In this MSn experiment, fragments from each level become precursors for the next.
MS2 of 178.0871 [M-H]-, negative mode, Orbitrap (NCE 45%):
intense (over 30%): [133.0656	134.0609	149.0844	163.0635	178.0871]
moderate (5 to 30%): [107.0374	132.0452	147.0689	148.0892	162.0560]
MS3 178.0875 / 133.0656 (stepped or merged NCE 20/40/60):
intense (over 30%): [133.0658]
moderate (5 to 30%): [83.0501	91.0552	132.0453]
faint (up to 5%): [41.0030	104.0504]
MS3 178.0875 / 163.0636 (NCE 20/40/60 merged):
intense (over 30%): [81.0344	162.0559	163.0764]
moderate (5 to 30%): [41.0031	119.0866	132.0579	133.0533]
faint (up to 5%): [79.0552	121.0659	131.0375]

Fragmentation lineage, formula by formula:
C10H12NO2-, minus CH3NO gives C9H9O-
C10H12NO2-, minus CH3 gives C9H9NO2-
- Formula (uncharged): C10H13NO2
- Give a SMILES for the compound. Cc1cc(O)c(C(C)C)cc1N=O
- Give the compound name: 2-Isopropyl-5-methyl-4-nitrosophenol
